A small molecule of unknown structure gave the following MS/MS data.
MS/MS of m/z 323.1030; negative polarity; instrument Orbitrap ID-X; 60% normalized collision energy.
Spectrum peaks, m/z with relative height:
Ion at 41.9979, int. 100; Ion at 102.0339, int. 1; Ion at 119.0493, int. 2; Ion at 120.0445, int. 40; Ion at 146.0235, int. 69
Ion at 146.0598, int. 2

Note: [M-H]- assumed; M = 323.1030 + 1.0073 = 324.1103 Da.
Candidates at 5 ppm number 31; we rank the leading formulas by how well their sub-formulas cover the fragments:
C13H17ClN6O2 +0.4 ppm, 100%
C12H17N6O3P +0.9 ppm, 100%
C18H16N2O4 -2.3 ppm, 100%
Tie-break: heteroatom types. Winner C18H16N2O4 (-2.3 ppm, RDBE 12); runner-up C13H17ClN6O2 needs more element kinds.
Peak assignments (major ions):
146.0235 C8H4NO2-, loss of C10H11NO2
120.0445 C7H6NO-, loss of C11H9NO3
41.9979 CNO-, loss of C17H15NO3; cyanate
Taken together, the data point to O=C1c2ccccc2C(O)N1CCN1C(=O)c2ccccc2C1O (C18H16N2O4).
